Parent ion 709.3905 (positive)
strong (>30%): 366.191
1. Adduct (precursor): [2M+Na]+
2. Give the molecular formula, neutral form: C18H25N5O2
3. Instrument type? Bruker timsTOF Pro 2
4. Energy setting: 20/40/60 eV combined
5. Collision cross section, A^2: 262.4
